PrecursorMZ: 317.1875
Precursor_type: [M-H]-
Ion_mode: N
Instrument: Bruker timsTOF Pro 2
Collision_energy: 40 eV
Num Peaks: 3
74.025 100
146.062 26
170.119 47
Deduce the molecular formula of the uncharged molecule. C18H26N2O3. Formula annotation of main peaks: 170.119 C9H16NO2-, 146.062 C9H8NO-, 74.025 C2H4NO2-. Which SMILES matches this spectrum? CC1CCCC(OCC(=O)NC(Cc2ccccc2)C(N)=O)C1.
